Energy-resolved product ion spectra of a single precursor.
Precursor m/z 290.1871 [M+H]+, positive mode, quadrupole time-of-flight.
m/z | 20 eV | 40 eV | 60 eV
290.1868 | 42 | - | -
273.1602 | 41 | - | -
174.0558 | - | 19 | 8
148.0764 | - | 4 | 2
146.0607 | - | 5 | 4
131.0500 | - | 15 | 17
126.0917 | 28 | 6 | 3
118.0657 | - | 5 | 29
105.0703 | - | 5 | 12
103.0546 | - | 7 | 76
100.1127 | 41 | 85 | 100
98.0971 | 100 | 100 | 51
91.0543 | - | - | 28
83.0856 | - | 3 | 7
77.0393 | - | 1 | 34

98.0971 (C6H12N+) dominates at low energy and 100.1127 (C6H14N+) at high energy.
Q: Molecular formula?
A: C16H23N3O2
Q: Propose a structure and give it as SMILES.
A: O=C(N)c1cccc(CCNC(=O)N2CCC(C)CC2)c1
